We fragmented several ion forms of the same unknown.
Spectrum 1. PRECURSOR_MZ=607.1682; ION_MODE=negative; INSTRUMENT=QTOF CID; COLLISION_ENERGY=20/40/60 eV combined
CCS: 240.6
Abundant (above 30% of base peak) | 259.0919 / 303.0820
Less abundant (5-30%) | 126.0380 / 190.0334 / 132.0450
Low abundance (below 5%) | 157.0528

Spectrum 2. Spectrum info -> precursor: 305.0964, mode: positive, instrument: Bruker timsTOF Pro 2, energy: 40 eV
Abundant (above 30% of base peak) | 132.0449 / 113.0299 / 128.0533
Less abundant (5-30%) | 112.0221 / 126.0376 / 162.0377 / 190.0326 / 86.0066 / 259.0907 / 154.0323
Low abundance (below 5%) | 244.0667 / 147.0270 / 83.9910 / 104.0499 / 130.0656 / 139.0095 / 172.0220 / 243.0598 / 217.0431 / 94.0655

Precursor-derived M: 304.0877 from 607.1682 as [2M-H]-, 304.0891 from 305.0964 as [M+H]+.
1. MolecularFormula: C15H16N2O3S
2. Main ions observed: from the [M+H]+ precursor, 132.0449 C8H6NO+, 128.0533 C6H10NS+, 126.0376 C6H8NS+, 113.0299 C5H7NS+, 112.0221 C5H6NS+
3. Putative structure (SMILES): CC(C)c1ncc(C(=O)Nc2cccc(CC(=O)O)c2)s1
